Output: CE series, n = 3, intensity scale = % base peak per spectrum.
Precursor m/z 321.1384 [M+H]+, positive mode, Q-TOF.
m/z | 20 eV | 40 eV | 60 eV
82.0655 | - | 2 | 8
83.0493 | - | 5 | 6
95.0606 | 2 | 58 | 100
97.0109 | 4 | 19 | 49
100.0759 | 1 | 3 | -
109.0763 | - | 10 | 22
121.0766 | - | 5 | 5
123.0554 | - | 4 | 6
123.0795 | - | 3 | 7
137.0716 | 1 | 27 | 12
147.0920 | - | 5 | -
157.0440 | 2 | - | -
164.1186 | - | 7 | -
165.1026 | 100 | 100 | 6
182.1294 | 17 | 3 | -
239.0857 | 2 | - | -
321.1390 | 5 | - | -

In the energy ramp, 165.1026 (C9H13N2O+) starts as the base peak and 95.0606 (C5H7N2+) ends as it.
Which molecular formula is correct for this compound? C15H20N4O2S
Structure, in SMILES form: Cn1cc(C2OCCCC2NC(=O)NCc2ccsc2)cn1
